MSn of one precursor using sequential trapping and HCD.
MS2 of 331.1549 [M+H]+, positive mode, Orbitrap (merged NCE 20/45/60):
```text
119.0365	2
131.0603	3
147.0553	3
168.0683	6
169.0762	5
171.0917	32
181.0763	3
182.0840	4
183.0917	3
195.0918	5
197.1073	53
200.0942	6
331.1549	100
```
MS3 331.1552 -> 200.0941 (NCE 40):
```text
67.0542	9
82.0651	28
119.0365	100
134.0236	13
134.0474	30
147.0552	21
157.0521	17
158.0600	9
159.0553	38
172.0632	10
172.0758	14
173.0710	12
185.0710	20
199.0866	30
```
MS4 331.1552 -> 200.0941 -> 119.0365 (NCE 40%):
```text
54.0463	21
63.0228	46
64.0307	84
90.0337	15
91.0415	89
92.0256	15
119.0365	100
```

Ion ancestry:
C20H19N4O+ -(C8H7N2)-> C12H12N2O+ -(C5H7N)-> C7H5NO+
{"formula": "C20H18N4O", "smiles": "C1CC(c2ccc3cccnc3n2)CCN1c1nccc2occc12"}
